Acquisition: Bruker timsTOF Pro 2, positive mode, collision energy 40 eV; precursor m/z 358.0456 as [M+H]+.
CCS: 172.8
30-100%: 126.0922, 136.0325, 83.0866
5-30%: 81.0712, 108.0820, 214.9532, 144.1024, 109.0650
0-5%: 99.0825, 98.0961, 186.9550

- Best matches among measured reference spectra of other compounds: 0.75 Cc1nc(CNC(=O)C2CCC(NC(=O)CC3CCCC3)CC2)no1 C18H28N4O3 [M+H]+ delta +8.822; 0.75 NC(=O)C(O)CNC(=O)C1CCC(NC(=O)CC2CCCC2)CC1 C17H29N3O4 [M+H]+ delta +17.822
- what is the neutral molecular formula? C15H17BrFNO3
- To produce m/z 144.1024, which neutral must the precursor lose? C8H4BrFO
- Structure, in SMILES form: O=C(NC1COc2cc(F)c(Br)cc21)C1(O)CCCCC1
